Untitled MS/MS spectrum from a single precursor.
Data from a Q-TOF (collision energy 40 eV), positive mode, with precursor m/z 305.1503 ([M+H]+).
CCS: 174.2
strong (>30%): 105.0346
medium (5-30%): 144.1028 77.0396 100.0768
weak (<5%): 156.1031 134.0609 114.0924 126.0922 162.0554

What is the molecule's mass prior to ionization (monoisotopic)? 304.1423
Identify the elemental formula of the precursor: C16H21N2O4+
Which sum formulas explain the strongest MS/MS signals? 144.1028 C7H14NO2+, 105.0346 C7H5O+, 100.0768 C5H10NO+, 77.0396 C6H5+
Composition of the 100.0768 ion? C5H10NO+
Q: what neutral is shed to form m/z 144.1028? C9H7NO2
Which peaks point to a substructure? 105.0346 = benzoyl; 100.0768 = methylene-morpholinium; 77.0396 = phenyl
Q: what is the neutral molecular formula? C16H20N2O4
Unsaturation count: 8
Functional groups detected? amide, benzene ring, morpholine
Translate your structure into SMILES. C1COCC2OCCN(C(=O)CNC(=O)c3ccccc3)C12
